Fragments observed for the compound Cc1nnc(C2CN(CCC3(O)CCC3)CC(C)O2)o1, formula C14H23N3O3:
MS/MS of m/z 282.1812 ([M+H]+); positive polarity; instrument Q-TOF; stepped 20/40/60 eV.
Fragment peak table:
'84.081': 69 "C5H10N+"
'98.060': 21 "C5H8NO+"
'99.055': 36 "C4H7N2O+"
'111.055': 256 "C5H7N2O+"
'112.076': 755 "C6H10NO+"
'140.072': 21 "C7H10NO2+"
'184.108': 35 "C8H14N3O2+"
'196.109': 999 "C9H14N3O2+"
'264.171': 132 "C14H22N3O2+"
'282.182': 762 "C14H24N3O3+"
Collision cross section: 170.7
